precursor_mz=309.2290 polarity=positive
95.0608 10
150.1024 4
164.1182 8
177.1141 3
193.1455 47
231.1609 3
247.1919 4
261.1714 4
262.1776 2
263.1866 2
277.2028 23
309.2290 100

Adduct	[M+H]+
Formula	C16H28N4O2
Fragments	277.2028 C15H25N4O+; 193.1455 C10H17N4+; 164.1182 C9H14N3+
Neutral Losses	CH4O (methanol) to 277.2028
Name	{1-[2-(dimethylamino)-6-(propan-2-yl)pyrimidin-4-yl]-4-methoxypiperidin-4-yl}methanol
Smiles	COC1(CO)CCN(c2cc(C(C)C)nc(N(C)C)n2)CC1
Instrument	Bruker timsTOF Pro 2
Collision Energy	20/40/60 eV combined
Ccs	180.9
